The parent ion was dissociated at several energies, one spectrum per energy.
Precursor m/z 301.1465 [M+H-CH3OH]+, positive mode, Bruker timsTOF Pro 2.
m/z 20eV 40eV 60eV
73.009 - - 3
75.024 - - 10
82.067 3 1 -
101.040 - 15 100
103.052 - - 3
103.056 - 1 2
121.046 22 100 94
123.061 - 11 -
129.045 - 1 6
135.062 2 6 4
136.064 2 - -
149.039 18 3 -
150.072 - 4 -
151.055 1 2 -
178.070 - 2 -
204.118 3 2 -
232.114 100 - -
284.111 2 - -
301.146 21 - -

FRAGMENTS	232.114 C14H15FNO+; 149.039 C9H6FO+; 123.061 C8H8F+; 121.046 C8H6F+
FORMULA	C17H21FN4O2
SMILES	COC(C)(C(=O)N1CCC(n2cncn2)CC1)c1ccccc1F
